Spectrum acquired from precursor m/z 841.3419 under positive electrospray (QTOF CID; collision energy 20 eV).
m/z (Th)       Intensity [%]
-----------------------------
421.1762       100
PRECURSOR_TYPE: [2M+H]+. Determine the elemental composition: C24H24N2O5.
